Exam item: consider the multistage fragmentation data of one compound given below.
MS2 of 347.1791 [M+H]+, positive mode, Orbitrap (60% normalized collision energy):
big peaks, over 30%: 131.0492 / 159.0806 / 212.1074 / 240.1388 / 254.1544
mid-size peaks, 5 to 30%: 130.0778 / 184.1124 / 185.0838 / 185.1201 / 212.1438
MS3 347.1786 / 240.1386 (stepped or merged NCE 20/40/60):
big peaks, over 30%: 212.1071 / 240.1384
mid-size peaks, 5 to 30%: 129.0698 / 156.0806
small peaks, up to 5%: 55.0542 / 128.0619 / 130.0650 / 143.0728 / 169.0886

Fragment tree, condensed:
C19H27N2O2S+, minus C3H9NOS gives C16H18NO+
formula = C19H26N2O2S
smiles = N=S1(=O)CCCC2(CCCN2C(=O)c2cccc(C3CCC3)c2)C1
